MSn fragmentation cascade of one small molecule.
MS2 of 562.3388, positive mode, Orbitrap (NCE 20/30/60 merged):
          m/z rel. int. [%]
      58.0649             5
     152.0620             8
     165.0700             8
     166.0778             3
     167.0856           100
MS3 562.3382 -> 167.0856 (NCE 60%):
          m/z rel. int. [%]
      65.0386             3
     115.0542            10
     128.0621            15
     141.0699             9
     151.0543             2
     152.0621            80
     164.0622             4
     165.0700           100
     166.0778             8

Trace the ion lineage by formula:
C32H44N5O4+ -(C19H33N5O4)-> C13H11+
1. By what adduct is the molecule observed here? [M+H]+
2. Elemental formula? C32H43N5O4
3. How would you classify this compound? Carboxylic acids and derivatives / Amino acids, peptides, and analogues
4. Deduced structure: CNC(C)C(=O)NC1CN(C(=O)CC(C)C)CCC2CCC(C(=O)NC(c3ccccc3)c3ccccc3)N2C1=O
